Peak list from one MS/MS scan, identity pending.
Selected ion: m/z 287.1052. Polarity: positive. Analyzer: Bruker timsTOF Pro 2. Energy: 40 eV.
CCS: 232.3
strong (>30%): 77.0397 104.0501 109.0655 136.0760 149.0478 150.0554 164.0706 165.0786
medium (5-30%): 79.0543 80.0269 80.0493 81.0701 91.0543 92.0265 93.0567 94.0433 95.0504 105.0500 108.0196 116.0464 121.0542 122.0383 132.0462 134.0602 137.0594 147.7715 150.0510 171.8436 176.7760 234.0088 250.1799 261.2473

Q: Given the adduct [M+H]+, what is the neutral mass? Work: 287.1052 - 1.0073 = 286.0979 Da.
Entry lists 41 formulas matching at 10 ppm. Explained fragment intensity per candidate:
C12H18N2O4S -2.8 ppm, 94%
C10H12F2N6O2 -3.7 ppm, 94%
C12H15FN2O5 +5.0 ppm, 94%
C8H14N8O2S +6.6 ppm, 94%
Equally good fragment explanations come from C12H18N2O4S and C10H12F2N6O2. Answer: C12H18N2O4S, with -2.8 ppm error and RDBE 5.
My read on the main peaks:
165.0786 C9H11NO2+, loss of C3H8NO2S
164.0706 C9H10NO2+, loss of C3H9NO2S
150.0554 C8H8NO2+, loss of C4H11NO2S
149.0478 C8H7NO2+, loss of C4H12NO2S
136.0760 C8H10NO+, loss of C4H9NO3S
104.0501 C7H6N+, loss of C5H13NO4S
77.0397 C6H5+, loss of C6H14N2O4S; phenyl
Give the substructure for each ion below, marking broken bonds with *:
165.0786 *N1CCOc2ccc(OC)cc21
164.0706 *N1CCOc2ccc(OC)cc21
150.0554 *Oc1ccc2c(c1)N(*)CCO2
149.0478 *Oc1ccc2c(c1)N(*)CCO2
Correct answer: CN(CC)S(=O)(=O)N1CCOc2ccc(OC)cc21 with formula C12H18N2O4S
